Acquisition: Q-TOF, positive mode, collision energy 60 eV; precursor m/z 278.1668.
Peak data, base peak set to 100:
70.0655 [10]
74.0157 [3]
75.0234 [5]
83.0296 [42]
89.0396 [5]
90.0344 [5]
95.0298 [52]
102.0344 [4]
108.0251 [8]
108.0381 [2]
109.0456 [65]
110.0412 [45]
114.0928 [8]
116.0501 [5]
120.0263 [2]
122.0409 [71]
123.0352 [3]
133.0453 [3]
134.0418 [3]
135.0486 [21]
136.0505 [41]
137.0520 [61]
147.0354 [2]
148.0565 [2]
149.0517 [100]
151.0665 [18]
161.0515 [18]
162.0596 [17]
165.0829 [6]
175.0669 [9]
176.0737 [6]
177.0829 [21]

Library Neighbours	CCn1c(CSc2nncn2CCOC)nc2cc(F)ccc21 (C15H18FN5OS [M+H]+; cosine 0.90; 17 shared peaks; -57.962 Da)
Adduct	[M+H]+
Formula	C15H20FN3O
Smiles	CCn1c(CN(CCO)C2CC2)nc2cc(F)ccc21
